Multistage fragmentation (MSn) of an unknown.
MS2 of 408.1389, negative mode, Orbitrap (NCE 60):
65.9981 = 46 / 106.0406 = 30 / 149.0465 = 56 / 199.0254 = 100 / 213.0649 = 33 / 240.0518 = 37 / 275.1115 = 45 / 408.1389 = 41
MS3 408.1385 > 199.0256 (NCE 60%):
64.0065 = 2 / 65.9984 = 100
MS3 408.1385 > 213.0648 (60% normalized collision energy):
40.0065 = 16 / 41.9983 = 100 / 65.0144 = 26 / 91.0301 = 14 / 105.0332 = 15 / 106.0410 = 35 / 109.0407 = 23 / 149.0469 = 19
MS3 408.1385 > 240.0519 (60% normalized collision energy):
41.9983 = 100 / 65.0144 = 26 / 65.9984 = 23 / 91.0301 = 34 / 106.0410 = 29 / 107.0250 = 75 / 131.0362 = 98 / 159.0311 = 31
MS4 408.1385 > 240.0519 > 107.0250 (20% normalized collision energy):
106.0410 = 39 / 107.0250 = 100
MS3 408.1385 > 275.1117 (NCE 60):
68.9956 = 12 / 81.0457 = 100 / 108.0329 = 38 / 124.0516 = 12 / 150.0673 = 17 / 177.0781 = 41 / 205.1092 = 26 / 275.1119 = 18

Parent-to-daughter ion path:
C17H17F3N7O2- -(C6H11F3N2)-> C11H6N5O2- -(C6H3N3O)-> C5H3N2O-
Precursor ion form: [M-H]-
Best-fit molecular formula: C17H18F3N7O2
Write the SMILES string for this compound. Cc1c(C(=O)N2CCN(CC(F)(F)F)CC2)cnn1-c1nn2cccc2c(=O)[nH]1
